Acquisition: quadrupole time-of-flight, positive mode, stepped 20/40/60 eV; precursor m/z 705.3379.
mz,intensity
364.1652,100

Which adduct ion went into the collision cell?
[2M+Na]+
Which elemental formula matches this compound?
C19H23N3O3
